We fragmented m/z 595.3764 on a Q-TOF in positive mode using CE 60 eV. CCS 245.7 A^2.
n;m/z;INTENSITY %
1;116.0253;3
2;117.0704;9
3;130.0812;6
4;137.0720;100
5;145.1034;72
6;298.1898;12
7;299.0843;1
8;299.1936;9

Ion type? [2M+H]+. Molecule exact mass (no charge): 297.1841. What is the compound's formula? C18H23N3O. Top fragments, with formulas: 298.1898 C18H24N3O+; 137.0720 C7H9N2O+; 117.0704 C9H9+; 116.0253 C6H2N3+. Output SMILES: CC(C)c1[nH]ncc1C(=O)NCC1CCCc2ccccc21.
